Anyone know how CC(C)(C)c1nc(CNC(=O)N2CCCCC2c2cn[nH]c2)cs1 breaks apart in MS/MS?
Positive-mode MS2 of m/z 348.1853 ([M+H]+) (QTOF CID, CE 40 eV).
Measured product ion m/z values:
less abundant (5-30%):
81.045 / 98.007 / 107.061 / 133.077 / 135.092 / 178.098 / 197.075
abundant (>30%):
154.069
Collision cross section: 184.0
